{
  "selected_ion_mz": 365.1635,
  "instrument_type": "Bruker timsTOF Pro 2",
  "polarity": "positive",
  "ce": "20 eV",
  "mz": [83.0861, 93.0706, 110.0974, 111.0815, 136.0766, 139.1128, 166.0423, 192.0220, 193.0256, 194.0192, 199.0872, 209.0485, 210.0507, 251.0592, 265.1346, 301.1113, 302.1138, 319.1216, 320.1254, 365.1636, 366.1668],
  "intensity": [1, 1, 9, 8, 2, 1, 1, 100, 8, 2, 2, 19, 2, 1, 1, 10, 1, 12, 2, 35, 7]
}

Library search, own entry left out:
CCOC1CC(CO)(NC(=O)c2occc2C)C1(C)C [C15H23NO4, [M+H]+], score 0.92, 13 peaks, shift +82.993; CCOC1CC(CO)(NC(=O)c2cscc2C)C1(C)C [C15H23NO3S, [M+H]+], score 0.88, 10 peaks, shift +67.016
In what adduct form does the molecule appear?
[M+H]+
Neutral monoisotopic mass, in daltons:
364.1554
Possible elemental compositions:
C19H25ClN2O3 (+2.3 ppm), C14H25ClF4N2O2 (+5.9 ppm), C13H25F4N2O3P (+6.4 ppm), C13H23F2N6O2P (-7.1 ppm), C19H22F2N2O3 (-10.0 ppm); 80 CHNOPSFCl formulas within 10 ppm
What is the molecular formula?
C19H25ClN2O3
Precursor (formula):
C19H26ClN2O3+
In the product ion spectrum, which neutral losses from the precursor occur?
C2H6O (ethanol) to 319.1216
2D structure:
CCOC1CC(CO)(NC(=O)c2c(Cl)c3ccccc3n2C)C1(C)C
What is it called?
3-chloro-N-[3-ethoxy-1-(hydroxymethyl)-2,2-dimethylcyclobutyl]-1-methyl-1H-indole-2-carboxamide
